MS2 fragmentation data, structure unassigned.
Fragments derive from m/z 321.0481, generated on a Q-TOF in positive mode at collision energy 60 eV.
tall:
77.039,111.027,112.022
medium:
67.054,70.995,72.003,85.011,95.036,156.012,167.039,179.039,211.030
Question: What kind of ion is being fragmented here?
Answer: [M+H]+
Question: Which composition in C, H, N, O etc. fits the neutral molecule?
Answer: C13H12N4O2S2
Question: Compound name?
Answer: 2-(thiophen-2-yl)ethyl 4-methyl-2-(4H-1,2,4-triazol-3-yl)-1,3-thiazole-5-carboxylate
Question: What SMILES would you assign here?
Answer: Cc1nc(-c2nnc[nH]2)sc1C(=O)OCCc1cccs1
